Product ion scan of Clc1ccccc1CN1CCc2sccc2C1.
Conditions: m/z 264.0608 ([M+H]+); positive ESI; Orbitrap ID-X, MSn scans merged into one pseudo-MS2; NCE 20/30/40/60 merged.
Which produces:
62.015 (2)
63.023 (10)
65.038 (3)
72.984 (8)
89.038 (27)
90.046 (12)
98.999 (15)
125.015 (100)
154.042 (60)
264.062 (22)
